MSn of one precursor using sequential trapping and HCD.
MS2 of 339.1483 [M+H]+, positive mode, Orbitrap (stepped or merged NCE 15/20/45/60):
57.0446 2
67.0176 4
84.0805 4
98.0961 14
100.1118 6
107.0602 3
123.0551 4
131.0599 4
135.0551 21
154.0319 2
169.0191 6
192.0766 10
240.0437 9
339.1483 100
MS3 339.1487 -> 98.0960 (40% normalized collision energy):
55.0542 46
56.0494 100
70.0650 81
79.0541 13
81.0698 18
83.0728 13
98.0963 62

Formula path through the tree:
C15H23N4O3S+ -(C9H11N3O3S)-> C6H12N+
Best-fit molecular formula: C15H22N4O3S. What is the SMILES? Cc1[nH]c(C)c(-c2nnc(C)o2)c1S(=O)(=O)N1CCCC(C)C1. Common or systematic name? 1-{[2,5-dimethyl-4-(5-methyl-1,3,4-oxadiazol-2-yl)-1H-pyrrol-3-yl]sulfonyl}-3-methylpiperidine.
